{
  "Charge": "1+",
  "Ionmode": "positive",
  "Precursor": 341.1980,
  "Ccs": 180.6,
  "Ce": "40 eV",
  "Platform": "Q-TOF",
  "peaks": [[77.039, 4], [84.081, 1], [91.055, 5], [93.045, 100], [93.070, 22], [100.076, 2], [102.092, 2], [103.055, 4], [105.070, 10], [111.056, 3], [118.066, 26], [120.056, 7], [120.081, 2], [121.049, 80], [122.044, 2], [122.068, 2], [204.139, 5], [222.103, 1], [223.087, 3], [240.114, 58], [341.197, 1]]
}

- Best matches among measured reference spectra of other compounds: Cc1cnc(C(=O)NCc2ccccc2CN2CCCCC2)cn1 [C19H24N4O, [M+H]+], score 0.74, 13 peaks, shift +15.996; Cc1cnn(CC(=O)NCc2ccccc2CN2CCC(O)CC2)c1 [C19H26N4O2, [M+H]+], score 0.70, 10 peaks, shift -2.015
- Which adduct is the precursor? [M+H]+
- MolecularFormula: C19H24N4O2
- Any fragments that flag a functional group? 91.055 = benzyl/tropylium; 77.039 = phenyl
- Resolved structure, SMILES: C1CCC(CO)N1Cc1ccccc1CNC(=O)c1cnc(C)cn1
